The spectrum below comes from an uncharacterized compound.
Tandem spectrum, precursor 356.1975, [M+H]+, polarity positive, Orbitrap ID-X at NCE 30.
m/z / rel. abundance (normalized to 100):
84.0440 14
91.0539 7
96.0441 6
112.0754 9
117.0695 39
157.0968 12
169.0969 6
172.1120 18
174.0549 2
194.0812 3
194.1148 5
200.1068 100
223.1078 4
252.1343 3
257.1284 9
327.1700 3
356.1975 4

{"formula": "C20H25N3O3", "smiles": "CC1(C(=O)NC2CC(=O)N(C3CC3c3ccccc3)C2)CCC(=O)NC1"}
